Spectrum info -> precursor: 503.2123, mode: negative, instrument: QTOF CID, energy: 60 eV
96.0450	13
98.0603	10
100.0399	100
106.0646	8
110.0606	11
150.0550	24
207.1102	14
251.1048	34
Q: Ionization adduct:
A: [2M-H]-
Q: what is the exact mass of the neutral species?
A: 252.1110
Q: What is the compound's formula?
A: C12H16N2O4
Q: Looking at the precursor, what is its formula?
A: C24H31N4O8-
Q: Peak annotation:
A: 251.1048 C12H15N2O4-, 150.0550 C8H8NO2-, 110.0606 C6H8NO-, 106.0646 C7H8N-, 100.0399 C4H6NO2-, 98.0603 C5H8NO-, 96.0450 C5H6NO-
Q: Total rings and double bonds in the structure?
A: 6
Q: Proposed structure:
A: Cc1noc(C)c1CCC(=O)NC1(C(=O)O)CC1
